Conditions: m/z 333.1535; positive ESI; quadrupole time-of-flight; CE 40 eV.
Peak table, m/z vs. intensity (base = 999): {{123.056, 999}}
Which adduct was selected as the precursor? [M+H]+
Formula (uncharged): C14H19F3N4O2
Annotated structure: CC(=O)NC1CCC(C(F)(F)F)N(C(=O)c2cc(C)nn2C)C1
